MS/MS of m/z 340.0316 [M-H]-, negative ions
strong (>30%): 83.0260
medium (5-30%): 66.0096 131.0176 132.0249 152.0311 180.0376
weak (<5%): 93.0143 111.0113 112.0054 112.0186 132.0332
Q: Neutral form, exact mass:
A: 341.0394
Q: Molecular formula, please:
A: C12H9F2N5O3S
Q: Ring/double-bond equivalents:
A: 10
Q: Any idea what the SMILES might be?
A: Cc1nc(CS(=O)(=O)c2nc(-c3cc(F)cc(F)c3)n[nH]2)no1
Q: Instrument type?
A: Bruker timsTOF Pro 2
Q: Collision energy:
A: 60 eV
Q: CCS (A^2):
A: 171.8
